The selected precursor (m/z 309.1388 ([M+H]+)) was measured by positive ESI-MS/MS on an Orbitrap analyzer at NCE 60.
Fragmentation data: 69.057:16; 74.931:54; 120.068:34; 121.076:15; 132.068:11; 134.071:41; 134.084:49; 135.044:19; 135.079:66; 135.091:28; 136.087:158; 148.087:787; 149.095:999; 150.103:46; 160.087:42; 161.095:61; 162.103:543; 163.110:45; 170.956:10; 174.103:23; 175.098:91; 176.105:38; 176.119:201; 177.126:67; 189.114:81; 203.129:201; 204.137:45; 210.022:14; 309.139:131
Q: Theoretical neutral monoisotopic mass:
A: 308.1307
Q: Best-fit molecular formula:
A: C14H20N4O2S
Q: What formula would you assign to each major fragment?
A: 203.129 C11H15N4+; 176.119 C10H14N3+; 162.103 C9H12N3+; 149.095 C8H11N3+; 148.087 C8H10N3+
Q: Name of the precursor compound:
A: 1-{5H,6H,7H-cyclopenta[d]pyrimidin-4-yl}-4-(cyclopropanesulfonyl)piperazine
Q: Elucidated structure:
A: O=S(=O)(C1CC1)N1CCN(c2ncnc3c2CCC3)CC1
